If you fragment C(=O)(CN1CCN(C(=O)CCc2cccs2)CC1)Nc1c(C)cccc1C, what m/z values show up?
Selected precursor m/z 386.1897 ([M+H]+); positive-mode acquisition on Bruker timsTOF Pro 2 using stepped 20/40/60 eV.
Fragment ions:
big peaks, above 30% of base peak | 97.0113	99.0925	237.1060	248.1758	386.1903
mid-size peaks, 5-30% | 70.0655	182.0641
small peaks, below 5% | 127.0872
Collision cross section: 189.4
